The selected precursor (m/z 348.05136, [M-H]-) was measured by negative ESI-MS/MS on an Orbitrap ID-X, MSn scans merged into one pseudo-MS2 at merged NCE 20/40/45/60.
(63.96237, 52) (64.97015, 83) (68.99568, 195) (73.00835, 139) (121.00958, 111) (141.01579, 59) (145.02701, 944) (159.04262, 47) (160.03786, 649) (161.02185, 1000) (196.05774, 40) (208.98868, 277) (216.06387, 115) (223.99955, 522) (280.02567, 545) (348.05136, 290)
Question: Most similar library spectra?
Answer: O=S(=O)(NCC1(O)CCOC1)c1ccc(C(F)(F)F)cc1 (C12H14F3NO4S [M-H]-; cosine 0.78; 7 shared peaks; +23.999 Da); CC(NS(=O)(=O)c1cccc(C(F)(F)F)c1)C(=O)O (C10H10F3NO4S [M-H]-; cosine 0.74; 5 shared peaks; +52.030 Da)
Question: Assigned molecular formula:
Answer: C14H14F3NO4S
Question: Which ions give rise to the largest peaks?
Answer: 280.02567 C10H9F3NO3S-, 223.99955 C7H5F3NO2S-, 208.98868 C7H4F3O2S-, 145.02701 C7H4F3-, 68.99568 CF3-
Question: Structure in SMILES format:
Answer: CC(O)(CNS(=O)(=O)c1ccc(C(F)(F)F)cc1)c1ccco1
